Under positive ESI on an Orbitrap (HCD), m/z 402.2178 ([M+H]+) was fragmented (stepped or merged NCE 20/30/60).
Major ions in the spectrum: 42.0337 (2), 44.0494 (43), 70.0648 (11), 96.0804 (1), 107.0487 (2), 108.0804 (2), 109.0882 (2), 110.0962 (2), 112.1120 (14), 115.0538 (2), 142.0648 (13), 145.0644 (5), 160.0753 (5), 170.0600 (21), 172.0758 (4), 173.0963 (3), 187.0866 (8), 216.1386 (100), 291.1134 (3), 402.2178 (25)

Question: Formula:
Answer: C25H27N3O2
Question: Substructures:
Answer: amide, tertiary amine, benzene ring, pyridine, piperidine
Question: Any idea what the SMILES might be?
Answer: Cc1nc2ccccc2cc1C(=O)NC1CC2(CCN(C)CC2)Oc2ccccc21
